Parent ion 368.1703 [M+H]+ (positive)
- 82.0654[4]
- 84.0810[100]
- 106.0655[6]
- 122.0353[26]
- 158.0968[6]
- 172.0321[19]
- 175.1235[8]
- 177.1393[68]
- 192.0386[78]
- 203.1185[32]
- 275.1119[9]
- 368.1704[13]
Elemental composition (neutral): C17H20F3N5O
Can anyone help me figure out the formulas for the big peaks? 203.1185 C12H15N2O+; 192.0386 C6H5F3N3O+; 172.0321 C6H4F2N3O+; 122.0353 C5H4N3O+; 84.0810 C5H10N+
Report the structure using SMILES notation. O=C(Nc1ccn(CC(F)(F)F)n1)N1CCCC(Nc2ccccc2)C1
Which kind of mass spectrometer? Bruker timsTOF Pro 2
Collision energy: stepped 20/40/60 eV
CCS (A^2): 178.6
